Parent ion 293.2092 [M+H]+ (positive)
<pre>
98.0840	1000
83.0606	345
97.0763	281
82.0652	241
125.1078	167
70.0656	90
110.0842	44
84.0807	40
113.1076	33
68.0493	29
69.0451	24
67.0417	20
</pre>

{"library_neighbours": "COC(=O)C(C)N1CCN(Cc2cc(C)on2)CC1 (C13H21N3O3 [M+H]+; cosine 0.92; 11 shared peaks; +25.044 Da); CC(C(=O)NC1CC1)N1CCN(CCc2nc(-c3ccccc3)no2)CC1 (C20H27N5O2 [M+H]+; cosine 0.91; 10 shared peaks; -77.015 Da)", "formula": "C14H24N6O", "groups": "amide; tertiary amine; piperazine", "smiles": "CC(C(=O)NC1CC1)N1CCN(Cc2ncnn2C)CC1", "name": "N-cyclopropyl-2-{4-[(1-methyl-1H-1,2,4-triazol-5-yl)methyl]piperazin-1-yl}propanamide", "instrument": "Bruker timsTOF Pro 2", "collision_energy": "60 eV", "ccs": "169.5"}
